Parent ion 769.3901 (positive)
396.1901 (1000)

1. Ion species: [2M+Na]+
2. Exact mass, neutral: 373.2002
3. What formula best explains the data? C20H27N3O4
4. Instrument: Bruker timsTOF Pro 2
5. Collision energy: stepped 20/40/60 eV
6. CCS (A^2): 270.1
